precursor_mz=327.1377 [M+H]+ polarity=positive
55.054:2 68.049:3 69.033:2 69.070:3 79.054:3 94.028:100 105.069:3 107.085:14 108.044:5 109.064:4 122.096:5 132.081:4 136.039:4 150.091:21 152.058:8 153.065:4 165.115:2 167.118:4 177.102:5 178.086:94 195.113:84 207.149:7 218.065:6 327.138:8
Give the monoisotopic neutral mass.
326.1300
Give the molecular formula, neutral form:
C15H22N2O4S
Assigned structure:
C(=O)(NC1(C)CCS(=O)(=O)C1)c1cc(CC(C)C)[nH]c(=O)c1
Which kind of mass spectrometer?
Orbitrap ID-X
Which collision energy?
NCE 45
